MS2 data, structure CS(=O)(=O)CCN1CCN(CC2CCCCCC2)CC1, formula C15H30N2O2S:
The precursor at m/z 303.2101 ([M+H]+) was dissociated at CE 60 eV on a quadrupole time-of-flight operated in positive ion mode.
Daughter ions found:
'69.0703' '0.24' (C5H9+); '70.0652' '0.44' (C4H8N+); '84.0682' '0.17' (C4H8N2+); '84.0810' '0.14' (C5H10N+); '85.0762' '0.12' (C4H9N2+); '97.0763' '0.17' (C5H9N2+); '99.0922' '1.00' (C5H11N2+); '113.1081' '0.10' (C6H13N2+)
